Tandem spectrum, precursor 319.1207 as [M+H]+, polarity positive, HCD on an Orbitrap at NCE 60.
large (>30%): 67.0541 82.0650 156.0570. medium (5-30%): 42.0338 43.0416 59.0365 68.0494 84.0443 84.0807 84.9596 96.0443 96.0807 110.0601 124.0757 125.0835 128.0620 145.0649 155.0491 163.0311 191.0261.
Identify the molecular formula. C17H19ClN2O2. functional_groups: amide; primary amine; benzene ring; aryl chloride. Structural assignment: NC(CNC(=O)COc1ccc(Cl)c2ccccc12)C1CC1. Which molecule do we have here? N-(2-amino-2-cyclopropylethyl)-2-[(4-chloronaphthalen-1-yl)oxy]acetamide.
